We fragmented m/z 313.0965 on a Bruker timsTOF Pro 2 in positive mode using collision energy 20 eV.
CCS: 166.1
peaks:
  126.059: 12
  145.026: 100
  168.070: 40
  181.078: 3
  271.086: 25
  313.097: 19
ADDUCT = [M+H]+
FORMULA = C15H12F4N2O
GROUPS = amide, aniline nitrogen, benzene ring, aryl fluoride
SMILES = CC(=O)Nc1cc(NCc2cc(F)c(F)cc2F)ccc1F
NAME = N-(2-fluoro-5-{[(2,4,5-trifluorophenyl)methyl]amino}phenyl)acetamide
